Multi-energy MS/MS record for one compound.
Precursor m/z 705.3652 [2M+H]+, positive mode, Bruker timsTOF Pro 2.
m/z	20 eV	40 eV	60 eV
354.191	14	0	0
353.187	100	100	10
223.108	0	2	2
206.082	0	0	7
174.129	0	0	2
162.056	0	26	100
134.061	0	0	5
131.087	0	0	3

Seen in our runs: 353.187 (C21H25N2O3+) tops the low-energy scan, 162.056 (C9H8NO2+) tops the high-energy scan.
fragments: 353.187 C21H25N2O3+, 162.056 C9H8NO2+
formula: C21H24N2O3
smiles: CC(=O)Nc1cccc(C(=O)N2CCOC(CCc3ccccc3)C2)c1
name: N-{3-[2-(2-phenylethyl)morpholine-4-carbonyl]phenyl}acetamide
